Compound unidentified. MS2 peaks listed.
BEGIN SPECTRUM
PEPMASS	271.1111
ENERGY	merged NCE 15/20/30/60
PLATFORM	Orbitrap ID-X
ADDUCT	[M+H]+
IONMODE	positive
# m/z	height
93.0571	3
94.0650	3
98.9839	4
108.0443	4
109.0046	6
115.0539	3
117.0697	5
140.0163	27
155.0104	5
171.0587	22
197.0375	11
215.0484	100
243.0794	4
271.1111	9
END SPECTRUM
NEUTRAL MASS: 270.1038
PRECURSOR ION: C12H19N2O3S+
FORMULA: C12H18N2O3S
GROUPS: carbamate, benzene ring
SMILES: CC(C)(C)OC(=O)Nc1ccc(S(C)(=N)=O)cc1
